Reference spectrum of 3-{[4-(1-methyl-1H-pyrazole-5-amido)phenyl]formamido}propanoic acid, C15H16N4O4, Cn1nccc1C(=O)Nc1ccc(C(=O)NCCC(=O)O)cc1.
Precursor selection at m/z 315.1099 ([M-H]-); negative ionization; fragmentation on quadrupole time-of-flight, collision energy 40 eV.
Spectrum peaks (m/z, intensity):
ions <- data.frame(productMz = c(81.0466, 118.0317, 161.0361, 200.0829, 225.0756, 243.0886, 255.0892, 315.1044),
  y = c(0.75, 0.06, 0.86, 1.00, 0.04, 0.59, 0.08, 0.02),
  assignment = c("C4H5N2-", "C7H4NO-", "C8H5N2O2-", "C11H10N3O-", NA, "C12H11N4O2-", "C13H11N4O2-", NA))
